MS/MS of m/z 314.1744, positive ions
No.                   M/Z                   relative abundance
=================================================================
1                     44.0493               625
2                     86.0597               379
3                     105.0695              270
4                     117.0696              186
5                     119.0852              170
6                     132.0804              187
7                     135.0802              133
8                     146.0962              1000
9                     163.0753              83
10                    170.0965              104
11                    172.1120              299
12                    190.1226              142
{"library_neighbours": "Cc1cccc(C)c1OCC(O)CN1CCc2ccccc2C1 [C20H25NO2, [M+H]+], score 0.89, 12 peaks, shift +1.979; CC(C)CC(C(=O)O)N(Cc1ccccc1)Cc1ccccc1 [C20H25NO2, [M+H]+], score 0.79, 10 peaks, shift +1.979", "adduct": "[M+H]+", "formula": "C19H23NO3", "smiles": "COc1cccc(OCC(O)CN2CCc3ccccc3C2)c1", "instrument": "Orbitrap ID-X", "collision_energy": "60% (normalized)"}
